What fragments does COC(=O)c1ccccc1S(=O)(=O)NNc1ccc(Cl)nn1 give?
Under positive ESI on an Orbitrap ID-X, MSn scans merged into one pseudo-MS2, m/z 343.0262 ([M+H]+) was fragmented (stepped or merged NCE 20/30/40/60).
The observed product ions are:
# mz  Relative  Ion
143.0118  100.0  C4H4ClN4+
183.0110  47.3  C8H7O3S+
144.0196  35.7
199.0059  29.9  C8H7O4S+
87.9946  25.0
52.0180  20.8
72.9837  16.5
135.0438  15.3  C8H7O2+
153.0002  15.2  C7H5O2S+
311.0002  10.7  C11H8ClN4O3S+
151.9924  10.5
343.0259  10.4  C12H12ClN4O4S+
79.0289  10.4  C4H3N2+
95.0489  6.1  C6H7O+
115.0056  4.9  C4H4ClN2+
96.0027  4.5  C5H4S+
